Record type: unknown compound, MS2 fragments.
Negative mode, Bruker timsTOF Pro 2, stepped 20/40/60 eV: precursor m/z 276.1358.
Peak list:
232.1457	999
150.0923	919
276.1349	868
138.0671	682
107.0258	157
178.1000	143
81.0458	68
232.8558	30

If [M-H]- is correct, the neutral compound is 276.1358 + 1.0073 = 277.1431 Da.
Within 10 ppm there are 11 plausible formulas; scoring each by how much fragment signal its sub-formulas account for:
C14H19N3O3 +1.6 ppm, 99%
C11H20FN3O4 -2.6 ppm, 99%
C12H24NO4P -4.4 ppm, 74%
C9H20ClN7O +4.7 ppm, 60%
C8H20N7O2P +5.3 ppm, 99%
Tied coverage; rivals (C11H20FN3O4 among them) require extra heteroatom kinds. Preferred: C14H19N3O3, +1.6 ppm, RDBE 7.
Going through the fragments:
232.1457 C13H18N3O-, loss of carbon dioxide (CO2)
178.1000 C9H12N3O-, loss of C5H6O2
150.0923 C9H12NO-, loss of C5H6N2O2
138.0671 C6H8N3O-, loss of C8H10O2
107.0258 C5H3N2O-, loss of C9H15NO2
Substructure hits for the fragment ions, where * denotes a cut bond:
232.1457 *c1cnn(CC(=O)N(C)CC2CC=CCC2)c1
150.0923 *C(=O)N(C)CC1CC=CCC1
138.0671 *c1cnn(CC(=O)N(*)C)c1
Note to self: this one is CN(CC1CC=CCC1)C(=O)Cn1cc(C(=O)O)cn1, C14H19N3O3.
The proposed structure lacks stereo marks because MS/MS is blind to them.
